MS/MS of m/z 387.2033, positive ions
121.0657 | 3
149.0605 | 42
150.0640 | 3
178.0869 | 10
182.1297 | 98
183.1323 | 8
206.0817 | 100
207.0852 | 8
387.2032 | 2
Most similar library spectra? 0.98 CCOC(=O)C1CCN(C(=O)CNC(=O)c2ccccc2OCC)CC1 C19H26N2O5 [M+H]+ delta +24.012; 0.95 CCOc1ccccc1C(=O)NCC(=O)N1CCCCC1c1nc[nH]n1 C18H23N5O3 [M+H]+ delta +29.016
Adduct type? [M+H]+
Formulas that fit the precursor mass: C20H26N4O4 (+1.6 ppm), C23H25F3N2 (-2.5 ppm), C11H25F3N10S (+6.2 ppm), C17H36ClO5P (-7.4 ppm), C18H25F3N4O2 (+7.9 ppm); 77 CHNOPSFCl formulas within 10 ppm
Molecular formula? C20H26N4O4
Identify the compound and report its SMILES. CCOc1ccccc1C(=O)NCC(=O)N1CCC(C)(c2nc(C)no2)CC1
Instrument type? Bruker timsTOF Pro 2
Energy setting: 20 eV
CCS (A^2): 195.3
